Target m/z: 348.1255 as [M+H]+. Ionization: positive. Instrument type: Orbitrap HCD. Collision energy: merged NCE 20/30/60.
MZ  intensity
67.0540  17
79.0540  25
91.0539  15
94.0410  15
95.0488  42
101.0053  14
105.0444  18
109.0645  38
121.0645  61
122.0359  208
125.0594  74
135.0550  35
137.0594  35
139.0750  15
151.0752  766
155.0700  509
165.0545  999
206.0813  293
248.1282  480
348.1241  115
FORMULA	C18H21NO4S
SMILES	COc1cc(OC)cc(C(=O)N2CCC(Oc3ccsc3)CC2)c1
